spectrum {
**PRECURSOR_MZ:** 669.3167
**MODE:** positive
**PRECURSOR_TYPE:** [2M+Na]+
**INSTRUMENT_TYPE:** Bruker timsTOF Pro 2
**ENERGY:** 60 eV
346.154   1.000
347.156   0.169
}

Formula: C19H21N3O2
Rdbe: 11
